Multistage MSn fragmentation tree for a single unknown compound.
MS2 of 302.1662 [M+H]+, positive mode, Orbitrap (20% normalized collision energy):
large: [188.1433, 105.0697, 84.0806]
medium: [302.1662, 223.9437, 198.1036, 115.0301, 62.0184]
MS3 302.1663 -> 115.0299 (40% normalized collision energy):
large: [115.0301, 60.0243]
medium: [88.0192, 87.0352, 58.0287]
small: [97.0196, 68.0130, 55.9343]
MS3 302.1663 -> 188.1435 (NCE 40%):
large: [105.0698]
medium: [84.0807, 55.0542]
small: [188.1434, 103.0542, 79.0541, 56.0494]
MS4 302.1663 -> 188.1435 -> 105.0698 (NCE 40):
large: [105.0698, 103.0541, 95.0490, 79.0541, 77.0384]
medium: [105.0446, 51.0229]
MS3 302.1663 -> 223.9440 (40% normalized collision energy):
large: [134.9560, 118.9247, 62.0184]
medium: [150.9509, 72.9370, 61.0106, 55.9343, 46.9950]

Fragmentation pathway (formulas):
C17H21FN3O+ -(C13H17N)-> C4H4FN2O+
C17H21FN3O+ -(C4H3FN2O)-> C13H18N+ -(C5H9N)-> C8H9+
Question: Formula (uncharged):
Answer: C17H20FN3O
Question: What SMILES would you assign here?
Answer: C1CN(C(C)c2ccccc2)CCC1Oc1ncc(F)cn1
